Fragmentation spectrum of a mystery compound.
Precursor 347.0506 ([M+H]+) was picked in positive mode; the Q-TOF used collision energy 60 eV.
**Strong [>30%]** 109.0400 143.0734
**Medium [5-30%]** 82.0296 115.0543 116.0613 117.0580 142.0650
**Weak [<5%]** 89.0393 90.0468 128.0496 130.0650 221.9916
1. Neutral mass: 346.0429
2. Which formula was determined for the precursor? C15H16BrN4O+
3. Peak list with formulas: 143.0734 C10H9N+, 142.0650 C10H8N+, 117.0580 C8H7N+, 115.0543 C9H7+, 109.0400 C5H5N2O+
4. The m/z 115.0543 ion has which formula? C9H7+
5. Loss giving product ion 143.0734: C5H7BrN3O
6. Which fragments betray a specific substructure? 130.0650 = indolylmethyl (quinolinium)
7. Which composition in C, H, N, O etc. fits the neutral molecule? C15H15BrN4O
8. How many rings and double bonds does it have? 10
9. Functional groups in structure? amide, benzene ring, indole, pyrazole, aryl bromide
10. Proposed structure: Cc1[nH]ncc1C(=O)NCCc1c[nH]c2ccc(Br)cc12
